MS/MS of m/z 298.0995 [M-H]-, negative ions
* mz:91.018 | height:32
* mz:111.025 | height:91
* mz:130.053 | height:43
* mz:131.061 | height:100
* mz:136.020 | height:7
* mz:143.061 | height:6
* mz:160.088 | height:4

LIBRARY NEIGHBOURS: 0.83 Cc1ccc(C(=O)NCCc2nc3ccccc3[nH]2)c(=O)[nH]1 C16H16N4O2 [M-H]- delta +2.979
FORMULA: C16H14FN3O2
SMILES: O=C(NCCc1nc2ccccc2[nH]1)c1c(O)cccc1F
INSTRUMENT: Bruker timsTOF Pro 2
COLLISION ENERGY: 60 eV
CCS: 174.9
